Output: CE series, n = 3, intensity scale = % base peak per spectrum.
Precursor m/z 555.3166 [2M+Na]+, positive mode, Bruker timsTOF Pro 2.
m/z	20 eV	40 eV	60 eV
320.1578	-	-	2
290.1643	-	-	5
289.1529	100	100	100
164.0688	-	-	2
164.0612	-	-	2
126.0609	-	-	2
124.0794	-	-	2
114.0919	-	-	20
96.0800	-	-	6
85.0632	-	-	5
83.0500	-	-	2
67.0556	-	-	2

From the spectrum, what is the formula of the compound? C14H22N2O3. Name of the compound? 5-tert-butyl-N-[(1R,2R)-2-hydroxycyclopentyl]-N-methyl-1,2-oxazole-3-carboxamide. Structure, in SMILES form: CN(C(=O)c1cc(C(C)(C)C)on1)C1CCCC1O.
